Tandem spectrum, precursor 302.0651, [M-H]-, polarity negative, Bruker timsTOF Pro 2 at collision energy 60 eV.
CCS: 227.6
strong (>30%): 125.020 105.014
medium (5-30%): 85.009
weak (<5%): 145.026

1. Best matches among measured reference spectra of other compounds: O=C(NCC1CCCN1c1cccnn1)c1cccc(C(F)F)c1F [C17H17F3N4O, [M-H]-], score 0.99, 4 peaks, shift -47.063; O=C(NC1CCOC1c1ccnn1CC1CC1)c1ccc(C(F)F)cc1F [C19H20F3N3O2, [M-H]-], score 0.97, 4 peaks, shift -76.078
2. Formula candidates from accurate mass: C13H12F3NO4 (+1.8 ppm), C19H13NOS (+2.0 ppm), C16H11F2NO3 (+5.5 ppm); 51 CHNOPSFCl formulas within 10 ppm
3. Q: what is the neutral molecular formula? C13H12F3NO4
4. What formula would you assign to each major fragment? 145.026 C7H4F3-; 125.020 C7H3F2-; 105.014 C7H2F-
5. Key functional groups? carboxylic acid; amide; benzene ring; morpholine; aryl fluoride
6. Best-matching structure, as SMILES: O=C(O)C1CN(C(=O)c2cccc(C(F)F)c2F)CCO1
